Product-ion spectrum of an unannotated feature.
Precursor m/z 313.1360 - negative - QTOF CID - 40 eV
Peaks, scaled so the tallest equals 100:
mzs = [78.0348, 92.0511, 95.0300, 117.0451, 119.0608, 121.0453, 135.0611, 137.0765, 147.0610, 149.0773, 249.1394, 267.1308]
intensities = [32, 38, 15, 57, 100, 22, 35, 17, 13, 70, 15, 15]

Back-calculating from [M-H]-, 313.1360 + 1.0073 yields a neutral mass of 314.1433 Da.
Mass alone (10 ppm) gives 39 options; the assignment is C18H19FN2O2, error +0.7 ppm, RDBE 10.
With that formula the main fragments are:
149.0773 C10H10F-, loss of C8H8N2O2
135.0611 C9H8F-, loss of C9H10N2O2
119.0608 C7H7N2-, loss of C11H11FO2
117.0451 C7H5N2-, loss of C11H13FO2
92.0511 C6H6N-, loss of C12H12FNO2
Rough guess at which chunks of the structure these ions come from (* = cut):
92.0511 *Cc1cncc(*)c1
The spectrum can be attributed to 5-{[4-(3-fluorophenyl)piperidin-1-yl]methyl}pyridine-3-carboxylic acid, C18H19FN2O2, Fc1cccc(C2CCN(Cc3cncc(C(=O)O)c3)CC2)c1.
